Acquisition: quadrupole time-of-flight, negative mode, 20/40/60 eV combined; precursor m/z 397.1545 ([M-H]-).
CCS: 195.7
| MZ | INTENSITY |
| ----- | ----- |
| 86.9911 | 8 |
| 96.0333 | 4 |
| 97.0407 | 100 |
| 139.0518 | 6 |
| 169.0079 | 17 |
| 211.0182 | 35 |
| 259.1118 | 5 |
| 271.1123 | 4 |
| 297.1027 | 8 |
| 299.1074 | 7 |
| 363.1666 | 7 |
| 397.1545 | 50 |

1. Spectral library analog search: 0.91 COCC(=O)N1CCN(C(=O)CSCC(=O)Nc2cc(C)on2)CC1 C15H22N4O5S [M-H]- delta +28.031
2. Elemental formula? C17H26N4O5S
3. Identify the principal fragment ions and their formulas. 299.1074 C13H19N2O4S-; 297.1027 C12H17N4O3S-; 259.1118 C11H19N2O3S-; 211.0182 C8H7N2O3S-; 169.0079 C6H5N2O2S-; 139.0518 C6H7N2O2-; 97.0407 C4H5N2O-; 86.9911 C3H3OS-
4. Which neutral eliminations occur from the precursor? C5H8O2 (a Boc group, as isobutene + CO2) to 297.1027
5. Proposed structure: Cc1cc(NC(=O)CSCC(=O)N2CCN(C(=O)OC(C)(C)C)CC2)no1
